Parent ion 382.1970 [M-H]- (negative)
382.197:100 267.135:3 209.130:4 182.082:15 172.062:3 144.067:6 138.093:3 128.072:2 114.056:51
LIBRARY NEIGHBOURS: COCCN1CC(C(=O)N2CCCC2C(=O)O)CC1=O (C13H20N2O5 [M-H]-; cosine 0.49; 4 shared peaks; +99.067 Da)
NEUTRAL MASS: 383.2056
FORMULA: C18H29N3O6
PRECURSOR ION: C18H28N3O6-
FRAGMENTS: 182.082 C9H12NO3-; 144.067 C6H10NO3-; 114.056 C5H8NO2-
SMILES: C(=O)(C(NC(=O)C1OC1C(=O)NCCC)C(C)CC)N1CCCC1C(=O)O
INSTRUMENT: Orbitrap ID-X
COLLISION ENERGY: 20% (normalized)
